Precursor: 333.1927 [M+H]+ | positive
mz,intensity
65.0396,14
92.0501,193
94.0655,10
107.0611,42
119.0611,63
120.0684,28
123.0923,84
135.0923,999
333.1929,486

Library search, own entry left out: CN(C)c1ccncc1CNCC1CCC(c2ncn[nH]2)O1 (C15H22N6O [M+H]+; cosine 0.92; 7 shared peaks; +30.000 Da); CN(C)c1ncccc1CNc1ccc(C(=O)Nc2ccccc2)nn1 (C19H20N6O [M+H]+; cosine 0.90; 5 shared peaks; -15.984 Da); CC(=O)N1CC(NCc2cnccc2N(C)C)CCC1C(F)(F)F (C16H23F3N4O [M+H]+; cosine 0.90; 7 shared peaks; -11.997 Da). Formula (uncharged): C17H24N4O3. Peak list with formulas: 135.0923 C8H11N2+, 123.0923 C7H11N2+, 119.0611 C7H7N2+, 107.0611 C6H7N2+, 92.0501 C6H6N+. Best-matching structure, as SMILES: C(NC(=O)c1cc(COC(C)(C)C)on1)c1ncccc1N(C)C. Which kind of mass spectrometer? Bruker timsTOF Pro 2. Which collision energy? 20/40/60 eV combined. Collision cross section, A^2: 191.5.
